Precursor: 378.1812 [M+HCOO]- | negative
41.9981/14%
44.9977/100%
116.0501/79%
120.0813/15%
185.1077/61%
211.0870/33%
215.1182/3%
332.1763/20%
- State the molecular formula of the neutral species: C21H23N3O
- Class-specific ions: 41.9981 = cyanate
- Which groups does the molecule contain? nitrile; urea; benzene ring; pyrrolidine
- SMILES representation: CCc1ccc(NC(=O)N2CCCC2C(C#N)c2ccccc2)cc1
- Instrument: Orbitrap ID-X
- Energy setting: NCE 20%
